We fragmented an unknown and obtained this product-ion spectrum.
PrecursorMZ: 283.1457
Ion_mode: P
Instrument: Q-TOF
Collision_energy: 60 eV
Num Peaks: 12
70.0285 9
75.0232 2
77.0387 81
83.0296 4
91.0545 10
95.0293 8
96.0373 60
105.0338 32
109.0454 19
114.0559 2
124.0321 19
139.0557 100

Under [M+H]+, neutral M equals 283.1457 - 1.0073 = 282.1384 Da.
Tolerance 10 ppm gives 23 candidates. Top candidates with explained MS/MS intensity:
C14H19FN2O3 +1.6 ppm, 100%
C10H18N8S +3.2 ppm, 68%
C17H18N2O2 +5.7 ppm, 74%
C7H16F2N8O2 +7.1 ppm, 62%
C12H16F2N6 -7.2 ppm, 70%
Result: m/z 96.0373 explained (C6H5F+, C14H19FN2O3); not explained (C17H18N2O2).
With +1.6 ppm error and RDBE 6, C14H19FN2O3 fits the fragments better than the alternatives.
Key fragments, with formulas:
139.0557 C8H8FO+, loss of C6H12N2O2
124.0321 C7H5FO+, loss of C7H15N2O2
109.0454 C7H6F+, loss of C7H14N2O3; fluorobenzyl
105.0338 C7H5O+, loss of C7H15FN2O2
96.0373 C6H5F+, loss of C8H15N2O3
95.0293 C6H4F+, loss of C8H16N2O3
91.0545 C7H7+, loss of C7H13FN2O3; benzyl/tropylium
77.0387 C6H5+, loss of C8H15FN2O3; phenyl
70.0285 C3H4NO+, loss of C11H16FNO2
Putative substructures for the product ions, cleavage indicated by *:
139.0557 *Cc1ccc(OC)c(F)c1
124.0321 *c1ccc(OC)c(F)c1
109.0454 *Cc1ccc(*)c(F)c1
105.0338 *c1ccc(OC)c(*)c1
Spectrum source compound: COc1ccc(CN(C)C(=O)N2CCOCC2)cc1F, C14H19FN2O3.
